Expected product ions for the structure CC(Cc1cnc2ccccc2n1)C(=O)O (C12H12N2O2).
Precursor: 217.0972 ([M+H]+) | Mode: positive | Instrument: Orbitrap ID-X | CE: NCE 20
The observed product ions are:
145.0758		12,
171.0916		20,
172.0995		4,
173.1073		2,
199.0863		50,
217.0970		100
